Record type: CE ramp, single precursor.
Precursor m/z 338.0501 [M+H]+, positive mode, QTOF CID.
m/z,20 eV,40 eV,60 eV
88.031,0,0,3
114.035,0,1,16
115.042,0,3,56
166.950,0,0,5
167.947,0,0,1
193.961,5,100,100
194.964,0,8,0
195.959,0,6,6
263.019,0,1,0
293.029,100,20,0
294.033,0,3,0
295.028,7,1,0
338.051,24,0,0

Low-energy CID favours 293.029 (C13H14BrN2O+), whereas high-energy CID favours 193.961 (C8H5BrN+).
Annotate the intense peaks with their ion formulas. 293.029 C13H14BrN2O+; 193.961 C8H5BrN+; 115.042 C8H5N+; 114.035 C8H4N+
Give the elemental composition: C14H16BrN3O2
Any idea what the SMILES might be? CC1OCCN(Cc2ccc(C#N)cc2Br)C1C(N)=O
